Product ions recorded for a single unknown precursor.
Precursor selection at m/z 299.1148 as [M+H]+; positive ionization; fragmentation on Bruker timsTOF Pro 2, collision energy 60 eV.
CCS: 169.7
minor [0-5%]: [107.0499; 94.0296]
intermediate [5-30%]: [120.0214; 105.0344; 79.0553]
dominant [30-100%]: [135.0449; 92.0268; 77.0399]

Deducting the [M+H]+ adduct from the precursor gives 299.1148 - 1.0073 = 298.1075 Da.
Of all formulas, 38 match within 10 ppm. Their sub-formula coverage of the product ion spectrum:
C12H15FN4O4 -0.7 ppm, 100%
C13H19N2O4P -2.4 ppm, 100%
C14H19ClN2O3 -3.0 ppm, 100%
C15H14N4O3 +3.1 ppm, 100%
C9H16F2N4O5 -4.5 ppm, 100%
Fragments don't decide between C15H14N4O3 and C12H15FN4O4 here. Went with C15H14N4O3 (+3.1 ppm, RDBE 11).
Main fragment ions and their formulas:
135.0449 C8H7O2+, loss of C7H8N4O; methylenedioxybenzyl or methoxybenzoyl
105.0344 C7H5O+, loss of C8H10N4O2; benzoyl
79.0553 C6H7+, loss of C9H8N4O3
77.0399 C6H5+, loss of C9H10N4O3; phenyl
Fragment-to-structure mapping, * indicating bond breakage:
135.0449 *C(=O)c1ccccc1OC
105.0344 *c1ccccc1OC
79.0553 *c1ccccc1*
77.0399 *c1ccccc1*
What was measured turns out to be COc1ccccc1C(=O)NCc1nc(-c2ccco2)n[nH]1, i.e. C15H14N4O3.
